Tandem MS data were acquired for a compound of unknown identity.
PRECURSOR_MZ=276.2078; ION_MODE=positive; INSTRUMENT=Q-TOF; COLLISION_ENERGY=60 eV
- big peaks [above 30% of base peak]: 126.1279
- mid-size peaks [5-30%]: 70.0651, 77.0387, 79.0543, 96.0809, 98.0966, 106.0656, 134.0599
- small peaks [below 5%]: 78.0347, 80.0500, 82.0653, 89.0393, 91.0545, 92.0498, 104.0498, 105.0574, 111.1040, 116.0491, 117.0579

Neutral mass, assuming [M+H]+: 276.2078 - 1.0073 = 275.2005 Da.
Accurate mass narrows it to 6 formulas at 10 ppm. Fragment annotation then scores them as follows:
C13H26FN3O2 -1.4 ppm, 65%
C16H25N3O +2.8 ppm, 100%
C14H30NO2P -3.2 ppm, 63%
C9H22FN9 +8.4 ppm, 78%
C13H29N3OS -9.5 ppm, 63%
We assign C16H25N3O, which fits the MS/MS peaks best (+2.8 ppm; RDBE = 6).
Interpretation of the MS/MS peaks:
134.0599 C8H8NO+, loss of C8H18N2
126.1279 C8H16N+, loss of C8H10N2O
106.0656 C7H8N+, loss of C9H18N2O
98.0966 C6H12N+, loss of C10H14N2O
79.0543 C6H7+, loss of C10H19N3O
77.0387 C6H5+, loss of C10H21N3O; phenyl
70.0651 C4H8N+, loss of C12H18N2O
Record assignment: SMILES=CN1CCC(CCNCc2cccc(C(N)=O)c2)CC1; formula=C16H25N3O
